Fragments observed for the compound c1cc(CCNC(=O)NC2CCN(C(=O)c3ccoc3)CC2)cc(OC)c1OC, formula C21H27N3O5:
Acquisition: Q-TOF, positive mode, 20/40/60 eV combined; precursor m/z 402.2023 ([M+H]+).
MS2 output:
**MAJOR, over 30%** 95.0129 [C5H3O2+] 165.0916 [C10H13O2+] 178.0869 [C10H12NO2+] 195.1136 [C10H15N2O2+]
**MODERATE, 5 to 30%** 105.0700 [C8H9+] 124.0396 [C6H6NO2+] 134.0730 [C7H8N3+] 150.0681 [C7H8N3O+] 182.1184 [C10H16NO2+] 221.0926 [C11H13N2O3+] 402.2028 [C21H28N3O5+]
**MINOR, up to 5%** 133.0652 [C9H9O+]
